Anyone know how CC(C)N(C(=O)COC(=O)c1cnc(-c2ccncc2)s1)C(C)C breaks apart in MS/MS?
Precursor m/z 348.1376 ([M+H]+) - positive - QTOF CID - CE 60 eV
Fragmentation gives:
Tall (> 30 %): 105.045	163.033	207.023
Medium (5–30 %): 123.014	151.033	161.017	176.040	188.028
Short (≤ 5 %): 72.080	79.042	100.112	114.128	119.060	124.022	136.022	165.028	209.020
